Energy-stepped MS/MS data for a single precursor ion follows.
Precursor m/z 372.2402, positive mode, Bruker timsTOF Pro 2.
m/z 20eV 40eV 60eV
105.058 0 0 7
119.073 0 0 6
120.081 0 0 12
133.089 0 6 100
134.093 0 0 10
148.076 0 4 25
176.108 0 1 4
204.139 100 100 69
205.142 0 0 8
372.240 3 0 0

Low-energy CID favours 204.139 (C13H18NO+), whereas high-energy CID favours 133.089 (C9H11N+).
ADDUCT: [M+H]+
FRAGMENTS: 204.139 C13H18NO+, 148.076 C9H10NO+, 133.089 C9H11N+, 120.081 C8H10N+
FORMULA: C20H29N5O2
NAME: N-butyl-N-ethyl-4-[2-(3-methyl-1H-1,2,4-triazol-5-yl)morpholine-4-carbonyl]aniline
SMILES: CCCCN(CC)c1ccc(C(=O)N2CCOC(c3nc(C)n[nH]3)C2)cc1
